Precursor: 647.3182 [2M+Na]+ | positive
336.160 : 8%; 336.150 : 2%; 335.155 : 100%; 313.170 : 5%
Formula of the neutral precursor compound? C16H22F2N2O2
DBE: 6
MS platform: Bruker timsTOF Pro 2
Energy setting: 40 eV
Collision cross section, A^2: 246.8
